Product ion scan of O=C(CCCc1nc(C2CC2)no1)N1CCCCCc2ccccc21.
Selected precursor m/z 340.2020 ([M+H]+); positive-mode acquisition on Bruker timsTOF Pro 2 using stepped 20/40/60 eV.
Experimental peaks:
mz        Intensity assignment
=============================
83.061    7         C4H7N2+
96.045    3         C5H6NO+
106.066   15        C7H8N+
118.066   5         C8H8N+
125.072   4         C6H9N2O+
132.045   10        C8H6NO+
137.072   4         C7H9N2O+
146.061   3         C9H8NO+
151.087   5         C8H11N2O+
162.128   13        C11H16N+
174.092   3         C11H12NO+
179.082   29        C9H11N2O2+
216.139   3         C14H18NO+
230.155   18        C15H20NO+
258.150   7
340.203   100       C20H26N3O2+
Ion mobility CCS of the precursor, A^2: 183.7
